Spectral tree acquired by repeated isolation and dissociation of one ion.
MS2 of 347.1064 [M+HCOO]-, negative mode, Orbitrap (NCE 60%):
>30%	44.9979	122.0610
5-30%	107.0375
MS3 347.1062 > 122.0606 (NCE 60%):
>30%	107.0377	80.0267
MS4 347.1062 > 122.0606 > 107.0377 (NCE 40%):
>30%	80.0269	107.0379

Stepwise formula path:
C17H19N2O4S- -(C10H11NO3S)-> C7H8NO- -(CH3)-> C6H5NO-
1. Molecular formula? C16H18N2O2S
2. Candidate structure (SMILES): c1csc(C2(CNC(=O)Nc3cccc(OC)c3)CC2)c1
